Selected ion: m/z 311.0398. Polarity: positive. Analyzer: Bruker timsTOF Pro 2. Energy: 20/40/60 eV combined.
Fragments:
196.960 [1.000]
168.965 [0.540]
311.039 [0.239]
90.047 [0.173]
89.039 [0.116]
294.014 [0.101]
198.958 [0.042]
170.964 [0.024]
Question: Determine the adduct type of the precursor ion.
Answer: [M+H]+
Question: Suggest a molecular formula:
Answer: C13H15BrN2O2
Question: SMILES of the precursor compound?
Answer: Cc1cc(Br)cc(C(=O)N2CCC(C(N)=O)C2)c1
Question: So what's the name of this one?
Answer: 1-(3-bromo-5-methylbenzoyl)pyrrolidine-3-carboxamide
